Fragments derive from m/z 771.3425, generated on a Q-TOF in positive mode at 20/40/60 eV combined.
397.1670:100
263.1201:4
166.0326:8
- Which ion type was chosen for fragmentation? [2M+Na]+
- Formula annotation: C19H26N4O2S
- Formula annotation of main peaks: 397.1670 C19H26N4NaO2S+, 166.0326 C8H8NOS+
- Annotated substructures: amide, secondary amine, thiophene
- Enter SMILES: CC(C)c1nc(C2CCCCCN2C(=O)c2cc3c(s2)CCNC3)no1
- Proposed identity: 2-[5-(propan-2-yl)-1,2,4-oxadiazol-3-yl]-1-{4H,5H,6H,7H-thieno[3,2-c]pyridine-2-carbonyl}azepane
